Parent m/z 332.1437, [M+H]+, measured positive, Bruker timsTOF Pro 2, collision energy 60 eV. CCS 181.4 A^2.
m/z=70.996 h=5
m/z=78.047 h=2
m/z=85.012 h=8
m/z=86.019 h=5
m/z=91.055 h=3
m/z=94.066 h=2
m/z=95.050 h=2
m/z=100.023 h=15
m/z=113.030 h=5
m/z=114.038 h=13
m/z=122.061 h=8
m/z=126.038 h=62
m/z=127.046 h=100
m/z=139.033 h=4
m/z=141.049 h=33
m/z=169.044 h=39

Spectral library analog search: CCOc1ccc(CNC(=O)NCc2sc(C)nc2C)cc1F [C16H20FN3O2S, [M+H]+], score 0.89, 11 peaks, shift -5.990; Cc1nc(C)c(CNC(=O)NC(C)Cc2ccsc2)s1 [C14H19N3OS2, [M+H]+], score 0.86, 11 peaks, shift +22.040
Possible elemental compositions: C17H21N3O2S (+2.9 ppm), C14H20ClF2N5 (-3.3 ppm), C10H21F3N5O2P (-6.3 ppm), C13H25Cl2F2N3 (-8.9 ppm); 53 CHNOPSFCl formulas within 10 ppm
Formula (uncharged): C17H21N3O2S
Structure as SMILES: C(NC(=O)NCc1ccccc1OCC=C)c1sc(C)nc1C
Common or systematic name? 3-[(2,4-dimethyl-1,3-thiazol-5-yl)methyl]-1-{[2-(prop-2-en-1-yloxy)phenyl]methyl}urea
